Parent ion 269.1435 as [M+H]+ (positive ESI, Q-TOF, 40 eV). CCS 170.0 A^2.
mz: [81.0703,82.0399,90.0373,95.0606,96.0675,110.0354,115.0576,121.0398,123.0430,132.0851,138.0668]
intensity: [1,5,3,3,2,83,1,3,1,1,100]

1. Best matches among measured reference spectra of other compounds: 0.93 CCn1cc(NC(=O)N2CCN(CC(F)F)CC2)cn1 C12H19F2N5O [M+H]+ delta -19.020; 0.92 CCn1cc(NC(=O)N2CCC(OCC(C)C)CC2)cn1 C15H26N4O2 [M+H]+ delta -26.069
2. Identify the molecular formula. C12H20N4OS
3. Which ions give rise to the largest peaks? 138.0668 C6H8N3O+; 110.0354 C4H4N3O+; 82.0399 C3H4N3+
4. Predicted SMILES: CCn1cc(NC(=O)N2CC(C)SC(C)C2)cn1
